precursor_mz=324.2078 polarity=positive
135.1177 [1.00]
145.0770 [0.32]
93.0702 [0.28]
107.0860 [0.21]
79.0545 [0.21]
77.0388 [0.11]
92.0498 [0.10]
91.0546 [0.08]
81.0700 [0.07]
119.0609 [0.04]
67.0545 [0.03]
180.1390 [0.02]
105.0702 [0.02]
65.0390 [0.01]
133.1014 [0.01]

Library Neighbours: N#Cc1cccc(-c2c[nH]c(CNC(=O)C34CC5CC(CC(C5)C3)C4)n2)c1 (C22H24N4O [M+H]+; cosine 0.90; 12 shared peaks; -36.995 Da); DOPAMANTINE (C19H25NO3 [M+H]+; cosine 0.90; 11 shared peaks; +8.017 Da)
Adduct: [M+H]+
Formula: C20H25N3O
Smiles: CC(NC(=O)C12CC3CC(CC(C3)C1)C2)c1nc2ccccc2[nH]1
Instrument: Bruker timsTOF Pro 2
Collision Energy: 60 eV
Ccs: 184.9
